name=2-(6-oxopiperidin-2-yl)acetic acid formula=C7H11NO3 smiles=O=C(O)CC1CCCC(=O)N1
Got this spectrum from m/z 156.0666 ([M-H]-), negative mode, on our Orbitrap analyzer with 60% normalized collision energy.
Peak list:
<MZ>41.0029 41.9981 58.0293</MZ>
<rel>0.07 1.00 0.25</rel>
<assignment>"C2HO-" "CNO-" "C2H4NO-"</assignment>
